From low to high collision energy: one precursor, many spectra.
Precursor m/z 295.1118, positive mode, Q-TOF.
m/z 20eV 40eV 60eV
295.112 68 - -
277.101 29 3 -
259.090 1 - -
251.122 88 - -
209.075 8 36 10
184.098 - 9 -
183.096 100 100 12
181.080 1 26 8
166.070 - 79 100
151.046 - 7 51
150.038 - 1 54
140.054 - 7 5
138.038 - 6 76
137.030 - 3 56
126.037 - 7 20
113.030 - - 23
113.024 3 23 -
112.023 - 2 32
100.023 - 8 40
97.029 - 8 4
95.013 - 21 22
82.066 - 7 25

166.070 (C9H12NS+) becomes the base peak at high energy, while 183.096 (C9H15N2S+) holds that role at low energy.
Name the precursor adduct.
[M+H]+
Major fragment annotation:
277.101 C14H17N2O2S+, 251.122 C13H19N2OS+, 209.075 C10H13N2OS+, 183.096 C9H15N2S+, 181.080 C9H13N2S+, 166.070 C9H12NS+, 151.046 C8H9NS+, 150.038 C8H8NS+
What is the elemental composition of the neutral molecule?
C14H18N2O3S
What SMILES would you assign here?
Cc1csc(C2CCN(C(=O)C3(C(=O)O)CC3)CC2)n1
